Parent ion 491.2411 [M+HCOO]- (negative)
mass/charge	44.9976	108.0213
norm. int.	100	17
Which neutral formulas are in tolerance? C25H30N6O2 (-0.3 ppm), C24H40ClFO2S (+1.7 ppm), C18H36F2N2O8 (-2.4 ppm), C26H39O2PS (+4.6 ppm); 66 CHNOPSFCl formulas within 5 ppm. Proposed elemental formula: C25H30N6O2. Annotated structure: c1cc(-n2cc(C(=O)N3CCC(NC(=O)c4cccc(N(C)C)c4)CC3)nn2)cc(C)c1C. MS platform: Orbitrap ID-X. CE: NCE 60%.
